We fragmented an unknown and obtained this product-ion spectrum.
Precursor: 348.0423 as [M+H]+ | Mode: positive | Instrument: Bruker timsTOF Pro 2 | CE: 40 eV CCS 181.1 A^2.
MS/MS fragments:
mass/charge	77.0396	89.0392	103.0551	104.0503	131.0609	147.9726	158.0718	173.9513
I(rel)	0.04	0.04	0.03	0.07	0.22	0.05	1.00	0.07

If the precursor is [M+H]+, then M = 348.0423 - 1.0073 = 347.0350 Da.
112 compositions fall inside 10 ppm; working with C15H11Cl2N5O (+2.8 ppm; RDBE 12).
Fragment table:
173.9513 C6H2Cl2NO+, loss of C9H10N4
158.0718 C9H8N3+, loss of C6H4Cl2N2O
147.9726 C5H4Cl2N+, loss of C10H8N4O
104.0503 C7H6N+, loss of C8H6Cl2N4O
89.0392 C7H5+, loss of C8H7Cl2N5O
Identified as c1ccc(-n2cncn2)cc1CNC(=O)c1c(Cl)cncc1Cl (molecular formula C15H11Cl2N5O).
